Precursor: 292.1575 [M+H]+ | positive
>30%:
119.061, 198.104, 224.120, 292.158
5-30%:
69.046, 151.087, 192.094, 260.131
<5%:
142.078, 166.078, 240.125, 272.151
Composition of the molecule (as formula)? C14H18FN5O. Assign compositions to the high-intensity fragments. 260.131 C13H15FN5+; 224.120 C11H15FN3O+; 198.104 C9H13FN3O+. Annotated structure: CCc1ncnc(N2CC(OC)CC2c2ncc[nH]2)c1F. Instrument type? Bruker timsTOF Pro 2. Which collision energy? 20 eV. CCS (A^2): 167.0.
